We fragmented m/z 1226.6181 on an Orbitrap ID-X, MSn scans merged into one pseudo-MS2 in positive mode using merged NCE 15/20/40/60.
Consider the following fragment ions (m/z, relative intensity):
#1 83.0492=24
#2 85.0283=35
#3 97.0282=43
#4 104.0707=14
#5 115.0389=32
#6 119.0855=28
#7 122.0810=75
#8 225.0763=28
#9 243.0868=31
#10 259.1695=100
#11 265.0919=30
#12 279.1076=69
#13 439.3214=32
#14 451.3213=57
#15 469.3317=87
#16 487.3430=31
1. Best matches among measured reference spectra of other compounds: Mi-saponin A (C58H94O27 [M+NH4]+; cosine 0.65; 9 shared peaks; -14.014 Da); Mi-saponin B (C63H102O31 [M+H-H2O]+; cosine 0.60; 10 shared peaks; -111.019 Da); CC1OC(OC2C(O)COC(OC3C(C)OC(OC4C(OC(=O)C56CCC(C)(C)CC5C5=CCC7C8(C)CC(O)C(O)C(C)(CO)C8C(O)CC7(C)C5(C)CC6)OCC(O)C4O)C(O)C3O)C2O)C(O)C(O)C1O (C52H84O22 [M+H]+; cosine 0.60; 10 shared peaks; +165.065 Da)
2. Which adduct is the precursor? [M+NH4]+
3. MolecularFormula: C57H92O27
4. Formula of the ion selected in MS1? C57H96NO27+
5. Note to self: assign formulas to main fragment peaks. 279.1076 C11H19O8+; 243.0868 C11H15O6+; 115.0389 C5H7O3+; 97.0282 C5H5O2+; 85.0283 C4H5O2+
6. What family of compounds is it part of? Lipids and lipid-like molecules > Prenol lipids > Terpene glycosides
7. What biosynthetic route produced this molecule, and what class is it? Terpenoids / Triterpenoids / Oleanane triterpenoids
8. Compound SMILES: CC1OC(OC2C(OC(=O)C34CCC(C)(C)CC3C3=CCC5C6(C)CC(O)C(OC7OC(CO)C(O)C(O)C7O)C(C)(CO)C6C(O)CC5(C)C3(C)CC4)OCC(O)C2O)C(O)C(O)C1OC1OCC(O)C(OC2OCC(O)(CO)C2O)C1O
9. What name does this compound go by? Butyroside A
10. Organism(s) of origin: Diploknema butyracea, Argania spinosa
